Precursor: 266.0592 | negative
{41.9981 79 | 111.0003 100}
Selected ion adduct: [M-H]-. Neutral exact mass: 267.0662. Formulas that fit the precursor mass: C6H13F4N3O2S (+0.1 ppm), C13H14ClNO3 (+1.0 ppm), C12H14NO4P (+1.6 ppm), C10H15ClFNO4 (-3.3 ppm), C9H12F3N3OS (+4.3 ppm); 16 CHNOPSFCl formulas within 5 ppm. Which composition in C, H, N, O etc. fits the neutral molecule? C13H14ClNO3. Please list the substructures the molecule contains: carboxylic acid; amide; benzene ring; piperidine; aryl chloride. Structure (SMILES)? O=C(O)C1CCN(C(=O)c2ccc(Cl)cc2)CC1. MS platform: Orbitrap ID-X. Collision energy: NCE 60%.
